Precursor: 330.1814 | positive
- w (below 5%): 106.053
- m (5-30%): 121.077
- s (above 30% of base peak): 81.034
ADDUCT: [M+H]+
NEUTRAL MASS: 329.1739
CANDIDATE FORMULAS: C10H25ClFN7O2 (-0.3 ppm), C18H23N3O3 (+0.6 ppm), C11H29ClN5O2P (-1.9 ppm), C18H26ClF2N (+5.9 ppm), C10H28ClN7OS (-7.1 ppm); 35 CHNOPSFCl formulas within 10 ppm
FORMULA: C18H23N3O3
PRECURSOR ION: C18H24N3O3+
FRAGMENTS: 121.077 C7H9N2+, 81.034 C5H5O+
SMILES: c1(CN(CC2CCCO2)C(=O)c2cc(N(C)C)ccn2)ccco1
INSTRUMENT: Bruker timsTOF Pro 2
COLLISION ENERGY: 60 eV
CCS: 179.2
